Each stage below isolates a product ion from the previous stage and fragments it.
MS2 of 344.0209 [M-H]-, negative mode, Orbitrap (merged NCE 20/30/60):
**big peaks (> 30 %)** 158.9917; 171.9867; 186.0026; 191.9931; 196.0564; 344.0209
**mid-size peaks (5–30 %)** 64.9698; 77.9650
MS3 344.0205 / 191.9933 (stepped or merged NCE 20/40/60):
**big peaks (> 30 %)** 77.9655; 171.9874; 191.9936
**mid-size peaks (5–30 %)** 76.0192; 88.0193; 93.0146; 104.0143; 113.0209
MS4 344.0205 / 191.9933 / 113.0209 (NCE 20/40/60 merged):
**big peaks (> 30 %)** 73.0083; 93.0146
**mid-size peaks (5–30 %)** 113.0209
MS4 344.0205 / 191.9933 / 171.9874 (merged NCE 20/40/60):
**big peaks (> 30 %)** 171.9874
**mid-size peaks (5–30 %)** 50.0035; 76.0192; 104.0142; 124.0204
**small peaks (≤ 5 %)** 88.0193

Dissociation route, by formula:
C14H9F3NO4S-, minus C8H5FO2 gives C6H4F2NO2S-, minus HNO2S gives C6H3F2-
C14H9F3NO4S-, minus C8H5FO2 gives C6H4F2NO2S-, minus FH gives C6H3FNO2S-
{"formula": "C14H10F3NO4S", "smiles": "O=C(O)c1ccc(F)c(CNS(=O)(=O)c2ccc(F)cc2F)c1"}
